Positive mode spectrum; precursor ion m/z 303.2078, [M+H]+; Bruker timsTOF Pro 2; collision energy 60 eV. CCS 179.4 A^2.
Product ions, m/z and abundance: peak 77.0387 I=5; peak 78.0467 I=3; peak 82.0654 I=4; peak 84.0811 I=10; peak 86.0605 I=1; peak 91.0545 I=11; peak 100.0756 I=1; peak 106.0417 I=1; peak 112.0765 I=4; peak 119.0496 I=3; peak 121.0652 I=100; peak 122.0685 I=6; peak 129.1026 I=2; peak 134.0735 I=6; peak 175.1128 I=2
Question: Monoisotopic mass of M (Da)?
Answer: 302.1994
Question: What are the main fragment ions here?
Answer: 134.0735 C9H10O+; 121.0652 C8H9O+; 119.0496 C8H7O+; 112.0765 C6H10NO+; 91.0545 C7H7+; 84.0811 C5H10N+; 82.0654 C5H8N+; 77.0387 C6H5+
Question: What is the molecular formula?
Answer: C18H26N2O2
Question: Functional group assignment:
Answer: amide; methoxy; tertiary amine; benzene ring; pyrrolidine
Question: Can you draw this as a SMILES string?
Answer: COc1ccc(C2(NC(=O)C3CCN(C)C3)CCCC2)cc1
